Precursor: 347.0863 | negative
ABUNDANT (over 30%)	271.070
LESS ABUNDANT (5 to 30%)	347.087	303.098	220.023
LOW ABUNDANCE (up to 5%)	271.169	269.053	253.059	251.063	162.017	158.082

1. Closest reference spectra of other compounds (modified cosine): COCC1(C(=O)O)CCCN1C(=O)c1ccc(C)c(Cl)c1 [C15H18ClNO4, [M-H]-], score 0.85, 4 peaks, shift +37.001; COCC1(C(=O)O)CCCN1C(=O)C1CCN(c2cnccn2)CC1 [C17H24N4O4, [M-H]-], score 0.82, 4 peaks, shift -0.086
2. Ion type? [M-H]-
3. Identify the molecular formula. C14H15F3N2O5
4. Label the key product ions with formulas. 303.098 C13H14F3N2O3-; 271.070 C12H10F3N2O2-
5. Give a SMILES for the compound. COCC1(C(=O)O)CCCN1C(=O)c1ccc(C(F)(F)F)[nH]c1=O
6. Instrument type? Bruker timsTOF Pro 2
7. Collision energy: 20 eV
8. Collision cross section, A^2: 170.3
